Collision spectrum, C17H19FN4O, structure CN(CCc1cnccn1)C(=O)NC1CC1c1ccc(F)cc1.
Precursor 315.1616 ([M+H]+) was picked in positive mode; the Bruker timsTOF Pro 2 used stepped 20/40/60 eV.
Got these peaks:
Ion m/z	Relative	label
95.0612	0.278
107.0611	0.197
135.0602	0.028	C9H8F+
138.1032	0.516
152.0888	0.025	C9H11FN+
164.0825	1.000	C8H10N3O+
CCS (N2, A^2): 254.6
